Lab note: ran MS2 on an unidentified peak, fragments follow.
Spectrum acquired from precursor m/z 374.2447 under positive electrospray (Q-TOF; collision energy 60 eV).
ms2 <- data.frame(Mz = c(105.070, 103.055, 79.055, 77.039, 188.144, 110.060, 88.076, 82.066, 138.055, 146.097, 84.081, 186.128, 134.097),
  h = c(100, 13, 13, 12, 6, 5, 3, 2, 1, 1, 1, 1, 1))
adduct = [M+H]+
neutral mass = 373.2365
precursor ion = C21H32N3O3+
fragments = 188.144 C13H18N+, 105.070 C8H9+, 103.055 C8H7+, 79.055 C6H7+, 77.039 C6H5+
diagnostic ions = 77.039 = phenyl
formula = C21H31N3O3
rdbe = 8
groups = amide, lactam, methoxy, tertiary amine, benzene ring, piperidine
smiles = COCCN1CC(C(=O)NC2CCN(CCc3ccccc3)CC2)CC1=O
